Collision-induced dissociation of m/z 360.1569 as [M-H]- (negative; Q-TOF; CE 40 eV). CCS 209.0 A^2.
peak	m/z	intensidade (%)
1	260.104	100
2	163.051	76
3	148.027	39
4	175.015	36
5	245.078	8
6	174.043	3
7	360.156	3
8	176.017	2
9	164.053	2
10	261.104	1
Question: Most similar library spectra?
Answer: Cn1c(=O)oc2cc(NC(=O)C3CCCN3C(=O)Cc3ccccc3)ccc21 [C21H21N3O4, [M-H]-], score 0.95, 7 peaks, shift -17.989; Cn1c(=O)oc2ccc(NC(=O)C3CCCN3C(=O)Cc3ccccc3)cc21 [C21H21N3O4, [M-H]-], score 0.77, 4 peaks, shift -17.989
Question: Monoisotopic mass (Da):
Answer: 361.1638
Question: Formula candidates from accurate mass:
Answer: C11H29ClN5O4P (-1.1 ppm), C18H23N3O5 (+1.1 ppm), C16H28NO6P (-3.5 ppm), C10H26Cl2FN9 (-8.4 ppm); 65 CHNOPSFCl formulas within 10 ppm
Question: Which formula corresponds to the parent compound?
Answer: C18H23N3O5
Question: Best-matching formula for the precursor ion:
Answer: C18H22N3O5-
Question: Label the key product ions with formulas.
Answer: 260.104 C13H14N3O3-; 175.015 C8H3N2O3-; 163.051 C8H7N2O2-
Question: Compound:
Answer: tert-butyl 3-[(3-methyl-2-oxo-2,3-dihydro-1,3-benzoxazol-6-yl)carbamoyl]pyrrolidine-1-carboxylate
Question: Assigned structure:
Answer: Cn1c(=O)oc2cc(NC(=O)C3CCN(C(=O)OC(C)(C)C)C3)ccc21
